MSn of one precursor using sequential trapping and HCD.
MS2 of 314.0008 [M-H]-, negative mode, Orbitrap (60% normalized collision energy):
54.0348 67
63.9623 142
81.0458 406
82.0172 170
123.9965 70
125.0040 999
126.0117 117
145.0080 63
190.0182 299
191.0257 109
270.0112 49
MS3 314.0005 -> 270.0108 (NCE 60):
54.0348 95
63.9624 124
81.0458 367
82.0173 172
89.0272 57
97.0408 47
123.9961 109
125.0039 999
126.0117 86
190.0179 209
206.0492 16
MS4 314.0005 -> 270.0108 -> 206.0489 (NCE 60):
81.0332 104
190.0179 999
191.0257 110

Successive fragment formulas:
C11H9ClN3O4S- -(CO2)-> C10H9ClN3O2S-
- Composition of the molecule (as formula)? C11H10ClN3O4S
- Annotation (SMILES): Cn1nccc1S(=O)(=O)Nc1ccc(Cl)cc1C(=O)O
- Best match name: 5-chloro-2-(1-methyl-1H-pyrazole-5-sulfonamido)benzoic acid
